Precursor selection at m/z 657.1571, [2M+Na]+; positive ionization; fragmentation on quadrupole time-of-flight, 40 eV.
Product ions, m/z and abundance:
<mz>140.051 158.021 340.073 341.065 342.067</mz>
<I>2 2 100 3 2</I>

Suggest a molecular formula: C15H15N3O3S. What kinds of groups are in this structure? amide; furan; thiazole. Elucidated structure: CCC(C)(NC(=O)c1cc(-c2ccco2)on1)c1nccs1.
